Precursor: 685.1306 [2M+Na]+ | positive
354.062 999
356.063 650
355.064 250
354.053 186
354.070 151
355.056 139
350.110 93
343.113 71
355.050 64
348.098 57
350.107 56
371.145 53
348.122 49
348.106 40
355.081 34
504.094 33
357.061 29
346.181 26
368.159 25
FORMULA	C16H14ClN3O3
INSTRUMENT	Bruker timsTOF Pro 2
COLLISION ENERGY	stepped 20/40 eV
CCS	248.4
